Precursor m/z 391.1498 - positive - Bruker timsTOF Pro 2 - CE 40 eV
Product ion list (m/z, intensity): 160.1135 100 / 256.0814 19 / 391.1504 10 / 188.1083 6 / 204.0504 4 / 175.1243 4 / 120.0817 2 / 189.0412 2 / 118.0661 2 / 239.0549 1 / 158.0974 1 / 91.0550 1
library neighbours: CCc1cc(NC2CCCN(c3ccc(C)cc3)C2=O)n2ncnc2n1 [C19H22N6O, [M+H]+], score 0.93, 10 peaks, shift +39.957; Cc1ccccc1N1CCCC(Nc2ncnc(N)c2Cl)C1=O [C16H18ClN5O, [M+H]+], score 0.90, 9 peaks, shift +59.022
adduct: [M+H]+
formula: C18H17F3N6O
fragments: 256.0814 C10H9F3N5+, 204.0504 C6H5F3N5+, 188.1083 C12H14NO+
smiles: Cc1ccc(N2CCCC(Nc3cc(C(F)(F)F)nc4ncnn34)C2=O)cc1
